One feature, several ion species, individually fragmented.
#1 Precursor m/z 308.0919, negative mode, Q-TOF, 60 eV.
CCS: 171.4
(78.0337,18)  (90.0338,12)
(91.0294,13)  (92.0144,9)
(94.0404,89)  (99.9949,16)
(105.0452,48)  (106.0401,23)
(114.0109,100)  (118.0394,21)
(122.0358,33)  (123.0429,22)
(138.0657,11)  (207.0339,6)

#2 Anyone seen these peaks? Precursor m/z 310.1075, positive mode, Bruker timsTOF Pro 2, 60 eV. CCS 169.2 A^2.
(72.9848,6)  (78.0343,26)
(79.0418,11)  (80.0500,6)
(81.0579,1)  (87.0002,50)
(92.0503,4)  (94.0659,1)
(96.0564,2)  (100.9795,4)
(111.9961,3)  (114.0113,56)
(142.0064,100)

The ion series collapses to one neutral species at 309.0992 from 308.0919 as [M-H]-, 309.1002 from 310.1075 as [M+H]+.
From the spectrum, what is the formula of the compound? C13H16ClN5O2
Product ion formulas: from the [M-H]- precursor, 122.0358 C5H4N3O-, 114.0109 C5H5ClN-, 106.0401 C5H4N3-, 105.0452 C6H5N2-, 94.0404 C4H4N3-
SMILES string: COC1CN(C(=O)c2cc(Cl)cn2C)CC1c1c[nH]nn1
